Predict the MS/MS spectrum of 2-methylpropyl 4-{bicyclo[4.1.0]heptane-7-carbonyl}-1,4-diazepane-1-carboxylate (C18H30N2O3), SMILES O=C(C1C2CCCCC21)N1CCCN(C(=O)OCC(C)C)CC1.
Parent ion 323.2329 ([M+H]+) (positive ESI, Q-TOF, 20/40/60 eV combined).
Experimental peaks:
79.055  14 C6H7+
95.086  40 C7H11+
101.108  16 C5H13N2+
123.081  100 C8H11O+
201.160  56 C10H21N2O2+
249.161  11 C14H21N2O2+
267.171  19 C14H23N2O3+
323.233  99 C18H31N2O3+
Ion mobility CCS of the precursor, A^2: 176.6
